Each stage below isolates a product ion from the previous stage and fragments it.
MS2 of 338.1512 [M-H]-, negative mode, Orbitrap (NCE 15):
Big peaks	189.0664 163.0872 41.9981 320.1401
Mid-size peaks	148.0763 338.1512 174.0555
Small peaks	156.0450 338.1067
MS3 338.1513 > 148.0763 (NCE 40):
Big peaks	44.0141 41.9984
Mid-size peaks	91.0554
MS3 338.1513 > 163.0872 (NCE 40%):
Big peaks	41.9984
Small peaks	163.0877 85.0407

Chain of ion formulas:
C19H20N3O3- -(C10H10N2O2)-> C9H10NO-
C19H20N3O3- -(C10H9NO2)-> C9H11N2O-
{"formula": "C19H21N3O3", "smiles": "O=C(NCCNC(=O)c1ccccc1)NC1c2ccccc2CC1O"}
